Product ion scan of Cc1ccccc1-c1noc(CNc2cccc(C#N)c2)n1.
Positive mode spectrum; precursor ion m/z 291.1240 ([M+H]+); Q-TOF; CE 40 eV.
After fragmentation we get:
**LOW (<5%)** 77.039 / 102.034 / 233.095
**MID (5-30%)** 91.054 / 104.050 / 116.050 / 118.054
**HIGH (>30%)** 106.065 / 131.061 / 133.076
CCS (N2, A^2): 168.9
